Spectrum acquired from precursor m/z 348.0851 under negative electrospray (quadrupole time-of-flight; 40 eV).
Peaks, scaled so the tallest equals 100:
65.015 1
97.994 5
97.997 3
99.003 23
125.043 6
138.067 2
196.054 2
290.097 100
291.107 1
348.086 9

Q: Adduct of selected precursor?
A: [M-H]-
Q: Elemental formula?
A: C16H19N3O2S2
Q: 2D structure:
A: CCc1sc(C(=O)N2CCCC2C(=O)Nc2nccs2)cc1C
